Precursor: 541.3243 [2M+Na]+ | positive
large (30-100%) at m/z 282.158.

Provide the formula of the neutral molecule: C15H21N3O. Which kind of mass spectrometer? Bruker timsTOF Pro 2. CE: 60 eV. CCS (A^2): 247.8.
